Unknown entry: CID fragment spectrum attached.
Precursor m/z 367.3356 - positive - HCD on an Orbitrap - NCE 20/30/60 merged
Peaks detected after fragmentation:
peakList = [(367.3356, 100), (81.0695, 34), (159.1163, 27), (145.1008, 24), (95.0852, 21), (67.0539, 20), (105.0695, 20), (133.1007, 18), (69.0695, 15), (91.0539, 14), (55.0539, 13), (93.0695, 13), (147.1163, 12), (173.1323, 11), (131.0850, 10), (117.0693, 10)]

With [M+H-2H2O]+ as the ion type, we get M = 367.3356 + 35.0139 = 402.3495.
With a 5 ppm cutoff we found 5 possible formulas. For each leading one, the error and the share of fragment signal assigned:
C27H46O2 -0.8 ppm, 100%
C24H47FO3 -3.7 ppm, 44%
Scoring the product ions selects C27H46O2 (mass error -0.8 ppm, RDBE 5).
Proposed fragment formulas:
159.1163 C12H15+, loss of C15H28
145.1008 C11H13+, loss of C16H30
133.1007 C10H13+, loss of C17H30
105.0695 C8H9+, loss of C19H34
95.0852 C7H11+, loss of C20H32
81.0695 C6H9+, loss of C21H34
67.0539 C5H7+, loss of C22H36
Chemical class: Lipids and lipid-like molecules / Steroids and steroid derivatives
The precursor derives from 7alpha-Hydroxycholesterol (C27H46O2), SMILES C12=CC(O)C3C(CCC4(C)C(C(C)CCCC(C)C)CCC34)C1(C)CCC(O)C2.
